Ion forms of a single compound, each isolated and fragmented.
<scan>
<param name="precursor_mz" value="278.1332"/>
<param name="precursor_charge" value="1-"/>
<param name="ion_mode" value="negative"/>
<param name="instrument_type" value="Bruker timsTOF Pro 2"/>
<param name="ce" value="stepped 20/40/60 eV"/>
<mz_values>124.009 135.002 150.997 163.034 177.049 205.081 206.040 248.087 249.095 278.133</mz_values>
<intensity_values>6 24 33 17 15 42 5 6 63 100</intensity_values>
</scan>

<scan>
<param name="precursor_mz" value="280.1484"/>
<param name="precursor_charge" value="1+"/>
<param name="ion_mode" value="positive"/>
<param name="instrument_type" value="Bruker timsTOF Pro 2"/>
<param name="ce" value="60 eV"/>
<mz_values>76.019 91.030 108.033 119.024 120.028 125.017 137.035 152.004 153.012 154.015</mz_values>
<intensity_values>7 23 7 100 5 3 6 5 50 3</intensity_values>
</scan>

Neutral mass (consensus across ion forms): 279.1405 from 278.1332 as [M-H]-, 279.1411 from 280.1484 as [M+H]+
Formula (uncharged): C14H21N3OS. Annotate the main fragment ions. from the [M+H]+ precursor, 153.012 C6H5N2OS+, 152.004 C6H4N2OS+, 119.024 C6H3N2O+, 91.030 C5H3N2+, 76.019 C5H2N+. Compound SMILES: CCSc1ccc(NC(=O)N2CCCCCC2)cn1.
